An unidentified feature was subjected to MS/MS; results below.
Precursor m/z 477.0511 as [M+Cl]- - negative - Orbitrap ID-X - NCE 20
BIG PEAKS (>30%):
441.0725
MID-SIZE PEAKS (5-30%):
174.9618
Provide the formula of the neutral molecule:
C21H21ClF2O4S
SMILES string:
c1cc(Cl)ccc1S(=O)(=O)C1(c2cc(F)ccc2F)CCC(CCC(=O)O)CC1
